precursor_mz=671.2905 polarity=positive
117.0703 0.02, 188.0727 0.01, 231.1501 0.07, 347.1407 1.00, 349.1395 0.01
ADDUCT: [2M+Na]+
FORMULA: C16H24N2O3S
PRECURSOR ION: C32H48N4NaO6S2+
SMILES: C1C(NC(=O)N(C)C(C)CS(=O)(=O)CC)C1c1ccccc1
INSTRUMENT: Bruker timsTOF Pro 2
COLLISION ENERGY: 20/40/60 eV combined
CCS: 242.5
